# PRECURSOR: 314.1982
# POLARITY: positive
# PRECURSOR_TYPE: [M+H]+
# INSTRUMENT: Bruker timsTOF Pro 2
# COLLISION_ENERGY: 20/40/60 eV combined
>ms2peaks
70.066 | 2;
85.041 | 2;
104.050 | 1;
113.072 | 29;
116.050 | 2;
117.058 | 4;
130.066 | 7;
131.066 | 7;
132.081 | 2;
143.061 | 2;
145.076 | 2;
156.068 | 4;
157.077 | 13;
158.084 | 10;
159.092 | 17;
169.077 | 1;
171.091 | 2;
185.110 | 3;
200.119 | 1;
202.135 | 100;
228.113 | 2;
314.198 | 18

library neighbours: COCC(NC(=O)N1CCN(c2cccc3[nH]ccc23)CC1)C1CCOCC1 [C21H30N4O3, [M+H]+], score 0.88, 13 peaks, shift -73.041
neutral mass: 313.1903
candidate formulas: C14H24FN5O2 (-1.5 ppm), C17H23N5O (+2.1 ppm), C13H28FNO6 (+2.7 ppm); 17 CHNOPSFCl formulas within 10 ppm
formula: C17H23N5O
rdbe: 9
name: 4-(1H-indol-4-yl)-N-(pyrrolidin-3-yl)piperazine-1-carboxamide
smiles: O=C(NC1CCNC1)N1CCN(c2cccc3[nH]ccc23)CC1
